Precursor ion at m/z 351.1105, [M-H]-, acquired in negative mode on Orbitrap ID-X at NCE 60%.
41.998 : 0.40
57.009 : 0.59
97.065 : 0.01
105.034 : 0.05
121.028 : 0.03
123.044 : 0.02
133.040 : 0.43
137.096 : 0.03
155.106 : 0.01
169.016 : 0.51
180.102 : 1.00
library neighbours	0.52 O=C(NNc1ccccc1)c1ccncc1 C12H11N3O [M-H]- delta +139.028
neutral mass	352.1190
candidate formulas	C13H19F3N4O2S (-0.9 ppm), C8H20ClF3N8S (+1.6 ppm), C18H24O3S2 (+3.1 ppm), C17H21ClN2O4 (-3.4 ppm); 44 CHNOPSFCl formulas within 5 ppm
formula	C17H21ClN2O4
fragments	180.102 C10H14NO2-; 169.016 C7H6ClN2O-; 133.040 C7H5N2O-; 57.009 CHN2O-; 41.998 CNO-
groups	carboxylic acid; amide; benzene ring; aryl chloride
smiles	CC1(C(=O)O)CCC(C(=O)NNC(=O)c2ccccc2Cl)C1(C)C
